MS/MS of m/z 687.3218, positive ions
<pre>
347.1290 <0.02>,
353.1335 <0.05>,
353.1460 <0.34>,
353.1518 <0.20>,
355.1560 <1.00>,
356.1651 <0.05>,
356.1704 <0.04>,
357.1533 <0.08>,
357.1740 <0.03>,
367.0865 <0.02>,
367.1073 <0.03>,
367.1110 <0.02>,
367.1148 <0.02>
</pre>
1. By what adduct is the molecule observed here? [2M+Na]+
2. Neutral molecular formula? C17H24N4OS
3. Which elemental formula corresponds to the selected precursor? C34H48N8NaO2S2+
4. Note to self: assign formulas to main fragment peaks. 355.1560 C17H24N4NaOS+
5. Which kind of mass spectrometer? Bruker timsTOF Pro 2
6. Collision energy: 20 eV
7. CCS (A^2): 258.3
